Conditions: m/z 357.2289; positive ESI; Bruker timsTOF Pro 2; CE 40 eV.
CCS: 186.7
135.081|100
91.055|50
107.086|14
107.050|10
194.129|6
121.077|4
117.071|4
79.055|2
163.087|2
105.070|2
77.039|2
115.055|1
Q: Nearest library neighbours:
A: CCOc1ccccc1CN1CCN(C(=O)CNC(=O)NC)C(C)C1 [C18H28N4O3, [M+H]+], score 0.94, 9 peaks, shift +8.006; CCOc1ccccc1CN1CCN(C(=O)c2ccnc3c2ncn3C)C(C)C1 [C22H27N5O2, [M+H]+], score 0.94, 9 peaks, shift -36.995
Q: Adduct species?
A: [M+H]+
Q: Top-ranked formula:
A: C20H28N4O2
Q: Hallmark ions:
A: 91.055 = benzyl/tropylium
Q: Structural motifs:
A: lactam; secondary amine; benzene ring; pyrazole
Q: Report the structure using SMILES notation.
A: n1cc(C2C(CNCc3ccccc3OCC)CCC(=O)N2C)cn1C
